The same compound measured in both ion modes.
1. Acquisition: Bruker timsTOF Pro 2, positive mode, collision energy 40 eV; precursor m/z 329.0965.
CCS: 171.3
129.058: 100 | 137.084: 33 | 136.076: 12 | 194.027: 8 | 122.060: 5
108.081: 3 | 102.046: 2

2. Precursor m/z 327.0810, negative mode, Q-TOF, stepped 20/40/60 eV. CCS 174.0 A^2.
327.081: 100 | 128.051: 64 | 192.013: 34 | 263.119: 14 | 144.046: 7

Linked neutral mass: 328.0892 from 329.0965 as [M+H]+; 328.0883 from 327.0810 as [M-H]-
- Candidate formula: C17H16N2O3S
- Main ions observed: from the [M+H]+ precursor, 194.027 C9H8NO2S+, 137.084 C8H11NO+, 136.076 C8H10NO+, 129.058 C9H7N+, 122.060 C7H8NO+
- Name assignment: N-(3-hydroxy-2,4-dimethylphenyl)quinoline-5-sulfonamide
- SMILES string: Cc1ccc(NS(=O)(=O)c2cccc3ncccc23)c(C)c1O
